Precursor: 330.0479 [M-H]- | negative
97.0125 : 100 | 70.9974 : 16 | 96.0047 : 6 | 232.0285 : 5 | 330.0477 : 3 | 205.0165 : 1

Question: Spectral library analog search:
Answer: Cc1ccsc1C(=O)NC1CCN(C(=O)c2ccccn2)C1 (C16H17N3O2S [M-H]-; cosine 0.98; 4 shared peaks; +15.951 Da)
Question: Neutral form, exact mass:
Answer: 331.0546
Question: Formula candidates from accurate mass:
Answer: C16H14ClN3OS (+1.7 ppm), C7H14ClF4N3O5 (-1.9 ppm), C12H13NO10 (+3.7 ppm), C11H8F3N5O4 (+7.1 ppm), C13H18ClN3OS2 (-8.5 ppm); 84 CHNOPSFCl formulas within 10 ppm
Question: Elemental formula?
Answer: C16H14ClN3OS
Question: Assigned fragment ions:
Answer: 232.0285 C11H7ClN3O-; 97.0125 C5H5S-; 96.0047 C5H4S-
Question: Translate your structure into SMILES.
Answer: Cc1cc(NC(=O)c2sccc2C)n(-c2cccc(Cl)c2)n1
Question: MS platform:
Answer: Bruker timsTOF Pro 2
Question: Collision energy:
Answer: 40 eV
Question: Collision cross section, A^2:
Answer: 177.4
